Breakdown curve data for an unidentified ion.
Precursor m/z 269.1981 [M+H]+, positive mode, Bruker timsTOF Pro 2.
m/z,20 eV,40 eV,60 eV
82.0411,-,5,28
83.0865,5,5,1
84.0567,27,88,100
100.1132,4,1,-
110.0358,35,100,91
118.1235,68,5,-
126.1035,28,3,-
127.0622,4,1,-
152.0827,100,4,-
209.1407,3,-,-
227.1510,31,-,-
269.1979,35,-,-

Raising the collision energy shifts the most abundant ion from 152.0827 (C7H10N3O+) to 84.0567 (C3H6N3+).
1. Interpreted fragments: 227.1510 C10H19N4O2+; 152.0827 C7H10N3O+; 126.1035 C6H12N3+; 118.1235 C6H16NO+; 110.0358 C4H4N3O+; 84.0567 C3H6N3+; 82.0411 C3H4N3+
2. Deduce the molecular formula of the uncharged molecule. C13H24N4O2
3. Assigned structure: CC(C)CC(CO)NC(=O)Nc1ccnn1C(C)C
